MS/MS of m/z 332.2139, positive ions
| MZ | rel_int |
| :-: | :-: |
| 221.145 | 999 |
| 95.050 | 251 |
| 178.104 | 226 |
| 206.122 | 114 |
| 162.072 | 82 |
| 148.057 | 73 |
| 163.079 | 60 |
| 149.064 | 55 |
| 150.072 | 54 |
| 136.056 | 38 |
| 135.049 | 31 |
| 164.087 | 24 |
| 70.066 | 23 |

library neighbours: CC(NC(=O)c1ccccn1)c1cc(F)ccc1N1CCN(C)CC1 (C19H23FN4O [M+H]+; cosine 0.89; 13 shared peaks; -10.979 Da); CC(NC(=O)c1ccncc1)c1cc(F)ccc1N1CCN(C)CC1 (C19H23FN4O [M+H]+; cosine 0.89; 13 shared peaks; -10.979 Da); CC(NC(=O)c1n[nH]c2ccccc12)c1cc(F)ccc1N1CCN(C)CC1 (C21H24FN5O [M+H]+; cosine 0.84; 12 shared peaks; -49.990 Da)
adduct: [M+H]+
formula: C19H26FN3O
groups: secondary amine, tertiary amine, aniline nitrogen, benzene ring, piperazine, furan, aryl fluoride
smiles: Cc1ccc(CNC(C)c2cc(F)ccc2N2CCN(C)CC2)o1
instrument: Bruker timsTOF Pro 2
collision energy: 20/40/60 eV combined
ccs: 268.4
